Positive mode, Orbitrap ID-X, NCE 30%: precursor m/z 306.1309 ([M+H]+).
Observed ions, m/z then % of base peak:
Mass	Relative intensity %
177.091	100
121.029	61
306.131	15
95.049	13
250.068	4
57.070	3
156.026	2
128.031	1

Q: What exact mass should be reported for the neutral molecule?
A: 305.1227
Q: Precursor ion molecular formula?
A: C17H18F2NO2+
Q: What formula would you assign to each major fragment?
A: 250.068 C13H10F2NO2+, 177.091 C11H13O2+, 121.029 C7H5O2+, 95.049 C6H7O+, 57.070 C4H9+
Q: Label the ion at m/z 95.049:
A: C6H7O+
Q: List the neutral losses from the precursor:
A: C4H8 (butene) to 250.068
Q: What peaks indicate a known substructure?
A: 57.070 = butyl cation
Q: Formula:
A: C17H17F2NO2
Q: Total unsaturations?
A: 9
Q: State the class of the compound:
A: Anilides
Q: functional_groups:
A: amide, benzene ring, aryl fluoride
Q: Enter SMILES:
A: CCCCOc1ccc(C(=O)Nc2ccc(F)cc2F)cc1
